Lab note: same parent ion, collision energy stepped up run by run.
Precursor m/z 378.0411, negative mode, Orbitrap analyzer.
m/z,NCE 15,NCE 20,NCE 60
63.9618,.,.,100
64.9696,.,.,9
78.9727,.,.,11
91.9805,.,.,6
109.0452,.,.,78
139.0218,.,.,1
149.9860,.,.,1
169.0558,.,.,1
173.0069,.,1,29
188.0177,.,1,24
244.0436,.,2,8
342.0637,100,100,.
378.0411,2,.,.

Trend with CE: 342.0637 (C15H17FNO3S2-) dominant early, 63.9618 (O2S-) dominant late.
{"adduct": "[M+Cl]-", "fragments": "342.0637 C15H17FNO3S2-, 78.9727 HNO2S-, 63.9618 O2S-", "formula": "C15H18FNO3S2", "smiles": "CC(O)(CNS(=O)(=O)Cc1cccc(F)c1)Cc1ccsc1", "name": "1-(3-fluorophenyl)-N-{2-hydroxy-2-[(thiophen-3-yl)methyl]propyl}methanesulfonamide"}
